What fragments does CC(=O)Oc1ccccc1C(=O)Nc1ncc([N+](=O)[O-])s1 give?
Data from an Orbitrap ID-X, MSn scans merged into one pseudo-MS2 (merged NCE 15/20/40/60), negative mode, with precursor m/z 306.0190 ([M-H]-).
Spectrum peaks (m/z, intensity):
strong (>30%): 95.9785 [C3N2S-] 138.9966 185.9969
medium (5-30%): 45.9932 [NO2-] 57.9754 113.9891 [C3H2N2OS-] 217.0068 [C10H5N2O2S-] 264.0073 [C10H6N3O4S-]
